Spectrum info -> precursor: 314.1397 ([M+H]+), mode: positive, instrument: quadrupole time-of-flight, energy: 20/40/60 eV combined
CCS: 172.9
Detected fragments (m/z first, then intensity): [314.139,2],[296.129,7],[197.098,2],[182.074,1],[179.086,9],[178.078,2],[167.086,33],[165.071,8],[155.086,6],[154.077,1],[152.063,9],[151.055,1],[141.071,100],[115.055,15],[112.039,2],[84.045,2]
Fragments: 179.086 C14H11+; 167.086 C13H11+; 165.071 C13H9+; 152.063 C12H8+; 141.071 C11H9+
Formula: C18H19NO4
Groups: carboxylic acid, amide, benzene ring
Smiles: O=C(O)CCC(=O)N1CC(OCc2cccc3ccccc23)C1
Name: 4-{3-[(naphthalen-1-yl)methoxy]azetidin-1-yl}-4-oxobutanoic acid
